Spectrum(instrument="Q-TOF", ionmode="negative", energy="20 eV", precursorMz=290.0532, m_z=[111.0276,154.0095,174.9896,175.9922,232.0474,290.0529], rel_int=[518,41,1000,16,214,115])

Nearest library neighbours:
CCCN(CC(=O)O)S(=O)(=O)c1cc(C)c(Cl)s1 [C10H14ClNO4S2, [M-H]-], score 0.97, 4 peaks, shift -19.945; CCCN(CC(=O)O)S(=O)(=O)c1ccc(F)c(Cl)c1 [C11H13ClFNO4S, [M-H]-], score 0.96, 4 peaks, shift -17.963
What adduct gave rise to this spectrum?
[M-H]-
Candidate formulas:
C11H17NO4S2 (+2.0 ppm), C12H5N9O (-4.2 ppm), C10H12F2N3O3P (+7.0 ppm), C7H10F5N5S (+9.5 ppm), C10H10N7O2P (-9.9 ppm); 47 CHNOPSFCl formulas within 10 ppm
Formula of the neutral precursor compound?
C11H17NO4S2
Give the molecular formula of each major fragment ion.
232.0474 C9H14NO2S2-, 174.9896 C6H7O2S2-, 111.0276 C6H7S-
Groups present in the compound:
carboxylic acid, sulfonamide, thiophene
Can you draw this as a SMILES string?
c1c(C)sc(S(=O)(=O)N(CC(=O)O)C(C)C)c1C
Which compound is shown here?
2-[N-(propan-2-yl)-3,5-dimethylthiophene-2-sulfonamido]acetic acid
